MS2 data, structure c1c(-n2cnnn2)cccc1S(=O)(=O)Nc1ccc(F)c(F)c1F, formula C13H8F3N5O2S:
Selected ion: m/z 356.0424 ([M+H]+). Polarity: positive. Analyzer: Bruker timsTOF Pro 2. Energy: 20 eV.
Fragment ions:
Tall (> 30 %): 118.0537, 119.0608, 146.0221 [C6H3F3N+], 313.0259, 356.0428 [C13H9F3N5O2S+]
Medium (5–30 %): 117.0455, 146.0597, 244.0683, 264.0746
Short (≤ 5 %): 133.0399, 145.0510 [C7H5N4+], 181.0074, 224.0621, 243.0619
